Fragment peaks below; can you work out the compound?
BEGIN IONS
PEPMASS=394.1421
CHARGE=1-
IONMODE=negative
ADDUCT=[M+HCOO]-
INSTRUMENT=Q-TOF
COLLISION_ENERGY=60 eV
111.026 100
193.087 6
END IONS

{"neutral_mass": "349.1438", "fragments": "111.026 C6H4FO-", "formula": "C17H20FN3O4", "groups": "amide; alcohol; benzene ring; pyrrolidine; aryl fluoride", "smiles": "C1C(O)CC(c2nc(C)no2)N1C(=O)CCCOc1ccc(F)cc1"}
